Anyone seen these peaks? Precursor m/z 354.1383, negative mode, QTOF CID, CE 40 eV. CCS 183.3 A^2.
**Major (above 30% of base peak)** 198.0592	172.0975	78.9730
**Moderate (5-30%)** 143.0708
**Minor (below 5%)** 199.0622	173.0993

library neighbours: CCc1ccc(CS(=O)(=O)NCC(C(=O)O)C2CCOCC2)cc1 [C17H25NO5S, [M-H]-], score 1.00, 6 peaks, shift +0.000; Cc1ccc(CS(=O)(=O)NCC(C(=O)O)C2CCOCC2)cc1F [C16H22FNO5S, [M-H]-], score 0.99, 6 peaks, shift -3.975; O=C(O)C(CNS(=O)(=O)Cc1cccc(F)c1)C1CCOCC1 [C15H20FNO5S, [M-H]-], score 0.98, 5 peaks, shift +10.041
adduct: [M-H]-
neutral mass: 355.1453
candidate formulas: C12H24Cl2FN7 (+0.4 ppm), C17H25NO5S (+0.7 ppm), C11H23F5N3O2P (+2.2 ppm), C18H21N5OS (-3.1 ppm), C13H16F3N9 (-7.0 ppm); 55 CHNOPSFCl formulas within 10 ppm
formula: C17H25NO5S
fragments: 198.0592 C9H12NO2S-, 172.0975 C8H14NO3-, 143.0708 C7H11O3-, 78.9730 HNO2S-
smiles: Cc1ccc(CS(=O)(=O)NCC(C(=O)O)C2CCOCC2)cc1C
name: 3-[(3,4-dimethylphenyl)methanesulfonamido]-2-(oxan-4-yl)propanoic acid
